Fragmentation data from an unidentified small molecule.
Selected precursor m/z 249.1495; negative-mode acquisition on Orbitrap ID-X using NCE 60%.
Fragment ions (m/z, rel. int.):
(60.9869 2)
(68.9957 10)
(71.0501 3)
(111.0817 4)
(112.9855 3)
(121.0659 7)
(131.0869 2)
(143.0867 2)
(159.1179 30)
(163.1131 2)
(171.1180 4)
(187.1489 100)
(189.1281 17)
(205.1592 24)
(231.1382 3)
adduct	[M-H]-
formula	C15H22O3
groups	carboxylic acid, alcohol
smiles	CC1CCC2C(C(=O)O)=CC3(O)CC(C)(C)CC123
